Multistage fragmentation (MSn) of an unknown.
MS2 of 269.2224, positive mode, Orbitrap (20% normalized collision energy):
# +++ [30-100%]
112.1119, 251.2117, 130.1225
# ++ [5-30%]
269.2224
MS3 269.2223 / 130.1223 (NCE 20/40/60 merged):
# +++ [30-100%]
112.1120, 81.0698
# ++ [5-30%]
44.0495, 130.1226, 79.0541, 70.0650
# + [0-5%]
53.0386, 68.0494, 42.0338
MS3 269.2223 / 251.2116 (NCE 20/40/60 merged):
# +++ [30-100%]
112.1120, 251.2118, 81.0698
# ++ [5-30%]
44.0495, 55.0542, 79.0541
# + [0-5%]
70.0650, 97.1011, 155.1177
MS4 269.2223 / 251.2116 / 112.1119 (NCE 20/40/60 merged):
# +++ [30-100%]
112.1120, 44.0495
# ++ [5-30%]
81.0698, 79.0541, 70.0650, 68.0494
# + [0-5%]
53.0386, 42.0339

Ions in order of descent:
C15H29N2O2+, minus C8H13NO gives C7H16NO+
C15H29N2O2+, minus H2O gives C15H27N2O+, minus C8H13NO gives C7H14N+
adduct	[M+H]+
formula	C15H28N2O2
smiles	CN(CC1(O)CCCC1)C(=O)NC1CCCCCC1
